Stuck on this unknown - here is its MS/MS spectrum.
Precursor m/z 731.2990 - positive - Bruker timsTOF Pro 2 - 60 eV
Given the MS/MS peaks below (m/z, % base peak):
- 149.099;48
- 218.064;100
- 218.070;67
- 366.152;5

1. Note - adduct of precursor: [2M+H]+
2. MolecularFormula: C17H18F3N5O
3. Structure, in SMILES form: CCC(c1ccccc1OC)N(C)c1ccc2nnc(C(F)(F)F)n2n1
